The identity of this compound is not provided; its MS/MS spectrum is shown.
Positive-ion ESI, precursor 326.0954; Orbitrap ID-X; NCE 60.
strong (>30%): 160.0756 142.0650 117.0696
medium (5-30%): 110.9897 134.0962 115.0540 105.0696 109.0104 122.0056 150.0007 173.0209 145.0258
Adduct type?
[M+H]+
Neutral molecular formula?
C17H15N3O2S
Propose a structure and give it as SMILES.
O=C(Cc1nnc(-c2ccsc2)o1)N1CCc2ccccc2C1
Which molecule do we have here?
1-(1,2,3,4-TETRAHYDROISOQUINOLIN-2-YL)-2-[5-(THIOPHEN-3-YL)-1,3,4-OXADIAZOL-2-YL]ETHAN-1-ONE
